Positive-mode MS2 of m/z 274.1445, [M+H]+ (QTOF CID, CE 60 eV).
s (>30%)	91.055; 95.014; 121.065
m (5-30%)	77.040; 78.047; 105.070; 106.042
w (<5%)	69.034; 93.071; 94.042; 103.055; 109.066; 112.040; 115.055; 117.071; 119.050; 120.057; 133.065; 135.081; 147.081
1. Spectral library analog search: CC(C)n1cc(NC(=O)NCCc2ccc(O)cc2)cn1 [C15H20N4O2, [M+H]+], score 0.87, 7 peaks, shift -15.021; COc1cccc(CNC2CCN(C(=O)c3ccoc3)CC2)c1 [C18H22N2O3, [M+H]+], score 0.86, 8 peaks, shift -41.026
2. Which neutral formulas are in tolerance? C8H21ClFN5O2 (+1.6 ppm), C16H19NO3 (+2.7 ppm), C14H16FN5 (-6.4 ppm), C10H20N5O2P (+6.5 ppm), C11H19F4NO2 (+7.4 ppm); 14 CHNOPSFCl formulas within 10 ppm
3. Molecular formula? C16H19NO3
4. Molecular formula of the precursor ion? C16H20NO3+
5. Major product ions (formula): 121.065 C8H9O+, 95.014 C5H3O2+, 91.055 C7H7+
6. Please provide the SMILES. COc1ccc(CC(C)(C)NC(=O)c2ccoc2)cc1
